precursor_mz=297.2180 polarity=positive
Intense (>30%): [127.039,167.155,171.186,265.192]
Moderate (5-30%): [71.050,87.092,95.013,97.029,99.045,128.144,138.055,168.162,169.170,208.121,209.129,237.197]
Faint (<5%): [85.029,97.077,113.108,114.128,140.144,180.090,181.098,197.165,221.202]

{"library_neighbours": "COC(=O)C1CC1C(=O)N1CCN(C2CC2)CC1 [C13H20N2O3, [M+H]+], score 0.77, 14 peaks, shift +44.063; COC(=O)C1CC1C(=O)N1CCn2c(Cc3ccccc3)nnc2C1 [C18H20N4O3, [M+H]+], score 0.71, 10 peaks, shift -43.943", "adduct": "[M+H]+", "formula": "C16H28N2O3", "precursor_ion": "C16H29N2O3+", "fragments": "265.192 C15H25N2O2+; 171.186 C10H23N2+; 169.170 C10H21N2+; 167.155 C10H19N2+; 138.055 C7H8NO2+; 127.039 C6H7O3+; 99.045 C5H7O2+; 95.013 C5H3O2+", "groups": "ester, amide, methoxy, tertiary amine, piperazine", "smiles": "COC(=O)C1CC1C(=O)N1CCN(CCC(C)(C)C)CC1", "instrument": "Bruker timsTOF Pro 2", "collision_energy": "40 eV", "ccs": "170.8"}
